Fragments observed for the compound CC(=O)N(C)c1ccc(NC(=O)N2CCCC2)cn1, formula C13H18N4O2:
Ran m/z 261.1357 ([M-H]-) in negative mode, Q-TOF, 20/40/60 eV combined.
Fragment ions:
MZ;height
133.0279;4.5
134.0361;13.2
148.0518;31.7
160.0150;2.0
160.0878;5.8
190.0620;7.9
204.1026;7.9
219.1253;55.3
261.1362;100.0
Collision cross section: 168.6
